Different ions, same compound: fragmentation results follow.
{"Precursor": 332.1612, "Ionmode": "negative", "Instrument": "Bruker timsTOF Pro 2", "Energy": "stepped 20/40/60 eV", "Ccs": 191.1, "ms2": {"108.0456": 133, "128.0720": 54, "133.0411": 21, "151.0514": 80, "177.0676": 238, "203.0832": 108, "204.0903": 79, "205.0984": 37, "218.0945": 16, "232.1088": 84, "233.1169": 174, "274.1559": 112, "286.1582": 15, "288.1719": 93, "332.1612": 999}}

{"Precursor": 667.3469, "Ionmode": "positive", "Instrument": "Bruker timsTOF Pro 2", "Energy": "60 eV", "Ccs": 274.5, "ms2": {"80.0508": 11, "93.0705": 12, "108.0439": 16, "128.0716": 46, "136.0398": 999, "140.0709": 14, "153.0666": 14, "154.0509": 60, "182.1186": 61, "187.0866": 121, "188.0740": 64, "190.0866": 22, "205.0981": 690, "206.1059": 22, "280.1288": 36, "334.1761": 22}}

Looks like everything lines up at 333.1685 from 332.1612 as [M-H]-; 333.1698 from 667.3469 as [2M+H]+ neutral.
Question: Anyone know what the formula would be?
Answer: C17H23N3O4
Question: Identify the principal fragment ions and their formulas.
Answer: from the [M-H]- precursor, 288.1719 C16H22N3O2-, 274.1559 C15H20N3O2-, 203.0832 C11H11N2O2-, 177.0676 C9H9N2O2-, 108.0456 C6H6NO-
Question: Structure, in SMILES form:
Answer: Cc1ccc(C(=O)NC2CC(N(CC(=O)O)CC3CC3)C2)c(=O)[nH]1
Question: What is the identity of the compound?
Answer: 2-[(cyclopropylmethyl)[3-(6-methyl-2-oxo-1,2-dihydropyridine-3-amido)cyclobutyl]amino]acetic acid
